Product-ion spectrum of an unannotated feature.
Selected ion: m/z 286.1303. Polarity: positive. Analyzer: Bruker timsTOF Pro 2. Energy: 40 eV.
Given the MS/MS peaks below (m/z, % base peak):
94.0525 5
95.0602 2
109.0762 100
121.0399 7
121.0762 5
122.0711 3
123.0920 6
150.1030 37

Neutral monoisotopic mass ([M+H]+): 286.1303 - 1.0073 = 285.1230 Da
Accurate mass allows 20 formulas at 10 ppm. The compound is C14H15N5O2 (+1.6 ppm, 10 rings plus double bonds).
Main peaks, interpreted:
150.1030 C8H12N3+, loss of C6H4N2O2
123.0920 C7H11N2+, loss of C7H5N3O2
122.0711 C6H8N3+, loss of C8H8N2O2
121.0762 C7H9N2+, loss of C7H7N3O2
121.0399 C6H5N2O+, loss of C8H11N3O
109.0762 C6H9N2+, loss of C8H7N3O2
94.0525 C5H6N2+, loss of C9H10N3O2
Interpreted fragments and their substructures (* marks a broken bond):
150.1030 *CN1CCc2c(ncn2C)C1
123.0920 *CCc1c(C*)ncn1C
122.0711 *N1CCc2c(ncn2*)C1
121.0762 *CCc1c(C*)ncn1C
In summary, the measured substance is Cn1cnc2c1CCN(Cc1nc(-c3ccoc3)no1)C2, of composition C14H15N5O2.
